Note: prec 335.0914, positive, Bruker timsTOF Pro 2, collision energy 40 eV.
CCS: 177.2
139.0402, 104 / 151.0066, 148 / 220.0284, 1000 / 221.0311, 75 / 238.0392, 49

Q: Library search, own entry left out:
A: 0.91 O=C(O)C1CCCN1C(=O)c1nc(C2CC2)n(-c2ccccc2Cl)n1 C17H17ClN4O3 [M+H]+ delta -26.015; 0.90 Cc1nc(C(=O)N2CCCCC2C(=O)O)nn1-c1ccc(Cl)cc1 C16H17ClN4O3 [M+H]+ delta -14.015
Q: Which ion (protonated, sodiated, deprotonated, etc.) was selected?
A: [M+H]+
Q: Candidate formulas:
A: C13H20ClN2O4P (-2.4 ppm), C15H15ClN4O3 (+2.6 ppm), C11H19ClF3N2O2P (+4.9 ppm); 98 CHNOPSFCl formulas within 10 ppm
Q: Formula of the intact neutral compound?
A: C15H15ClN4O3
Q: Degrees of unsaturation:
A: 10
Q: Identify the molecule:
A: (2R)-1-[1-(4-chlorophenyl)-5-methyl-1H-1,2,4-triazole-3-carbonyl]pyrrolidine-2-carboxylic acid
Q: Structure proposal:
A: Cc1nc(C(=O)N2CCCC2C(=O)O)nn1-c1ccc(Cl)cc1
